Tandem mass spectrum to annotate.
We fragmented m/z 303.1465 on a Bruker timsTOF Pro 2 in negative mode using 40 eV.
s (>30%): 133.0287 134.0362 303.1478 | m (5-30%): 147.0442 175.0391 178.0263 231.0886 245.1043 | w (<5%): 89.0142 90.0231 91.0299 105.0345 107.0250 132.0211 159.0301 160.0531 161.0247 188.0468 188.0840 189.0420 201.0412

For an [M-H]- ion, the uncharged species has mass 303.1465 + 1.0073 = 304.1538 Da.
How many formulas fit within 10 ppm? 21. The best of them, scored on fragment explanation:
C15H20N4O3 +0.8 ppm, 100%
C9H21N8O2P +4.2 ppm, 96%
C11H16N10O +9.6 ppm, 96%
Taking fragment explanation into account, C15H20N4O3 ranks highest (+0.8 ppm; RDBE 8).
Product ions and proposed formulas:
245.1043 C12H13N4O2-, loss of C3H6O
231.0886 C11H11N4O2-, loss of C4H8O
189.0420 C8H5N4O2-, loss of C7H14O
134.0362 C6H4N3O-, loss of C9H15NO2
132.0211 C6H2N3O-, loss of C9H17NO2
Substructure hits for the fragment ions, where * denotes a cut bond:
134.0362 *c1ccc2[nH]c(=O)[nH]c2n1
132.0211 *c1ccc2[nH]c(=O)[nH]c2n1
Correct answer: CCC1CN(C(=O)c2ccc3[nH]c(=O)[nH]c3n2)CC(CC)O1 with formula C15H20N4O3
